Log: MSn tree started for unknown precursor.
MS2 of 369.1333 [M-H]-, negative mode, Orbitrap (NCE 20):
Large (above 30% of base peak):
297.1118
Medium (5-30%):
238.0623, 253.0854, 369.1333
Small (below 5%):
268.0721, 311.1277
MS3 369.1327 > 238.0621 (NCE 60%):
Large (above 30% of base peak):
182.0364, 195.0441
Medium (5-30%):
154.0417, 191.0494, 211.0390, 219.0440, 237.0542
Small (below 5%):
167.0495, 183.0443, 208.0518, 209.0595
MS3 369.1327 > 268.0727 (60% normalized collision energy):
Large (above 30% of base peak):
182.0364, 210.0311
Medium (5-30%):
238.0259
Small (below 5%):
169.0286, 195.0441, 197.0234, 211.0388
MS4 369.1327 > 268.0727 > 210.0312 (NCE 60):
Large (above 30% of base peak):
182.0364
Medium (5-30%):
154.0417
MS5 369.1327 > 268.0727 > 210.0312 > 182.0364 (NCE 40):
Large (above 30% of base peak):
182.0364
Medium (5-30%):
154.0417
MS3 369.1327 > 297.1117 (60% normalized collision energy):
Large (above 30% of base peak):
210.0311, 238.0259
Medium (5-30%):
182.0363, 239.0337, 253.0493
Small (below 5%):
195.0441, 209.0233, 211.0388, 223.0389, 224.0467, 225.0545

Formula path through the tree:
C21H21O6- -(C5H9O2)-> C16H12O4- -(C3H6O)-> C13H6O3- -(CO)-> C12H6O2-
C21H21O6- -(C3H4O2)-> C18H17O4-
What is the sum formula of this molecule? C21H22O6
SMILES: CCOc1cc2c(C(=O)O)cc3ccc(OC)c(OCC)c3c2cc1OC
